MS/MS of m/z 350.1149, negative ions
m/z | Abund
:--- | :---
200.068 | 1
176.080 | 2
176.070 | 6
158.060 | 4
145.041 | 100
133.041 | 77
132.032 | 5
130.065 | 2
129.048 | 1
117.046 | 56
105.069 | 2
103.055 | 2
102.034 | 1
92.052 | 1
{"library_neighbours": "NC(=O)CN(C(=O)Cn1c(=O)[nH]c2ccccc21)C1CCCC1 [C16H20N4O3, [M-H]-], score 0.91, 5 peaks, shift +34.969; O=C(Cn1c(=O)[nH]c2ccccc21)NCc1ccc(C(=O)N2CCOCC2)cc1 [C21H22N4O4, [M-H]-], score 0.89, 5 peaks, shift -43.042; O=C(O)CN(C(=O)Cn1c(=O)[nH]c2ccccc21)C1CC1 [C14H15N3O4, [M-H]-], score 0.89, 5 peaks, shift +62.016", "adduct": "[M-H]-", "candidate_formulas": "C19H17N3O4 (+0.8 ppm), C9H23F2N5O3S2 (+3.2 ppm), C18H22ClNO4 (-4.4 ppm), C11H19ClF5N5 (-7.8 ppm), C10H24F2N3O4PS (+8.1 ppm); 78 CHNOPSFCl formulas within 10 ppm", "formula": "C19H17N3O4", "fragments": "176.070 C10H10NO2-; 158.060 C10H8NO-; 145.041 C8H5N2O-; 133.041 C7H5N2O-; 117.046 C7H5N2-", "groups": "carboxylic acid, amide, benzene ring, imidazole", "smiles": "O=C(O)C1Cc2ccccc2CN1C(=O)Cn1c(=O)[nH]c2ccccc21", "instrument": "Bruker timsTOF Pro 2", "collision_energy": "60 eV", "ccs": "183.8"}
